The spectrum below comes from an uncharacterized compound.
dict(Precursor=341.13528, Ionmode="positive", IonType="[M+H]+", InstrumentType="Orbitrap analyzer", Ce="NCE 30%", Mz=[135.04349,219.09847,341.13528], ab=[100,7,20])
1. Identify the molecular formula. C16H16N6O3
2. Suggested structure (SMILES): OCCNc1nc(NCc2ccc3c(c2)OCO3)nc2nccnc12
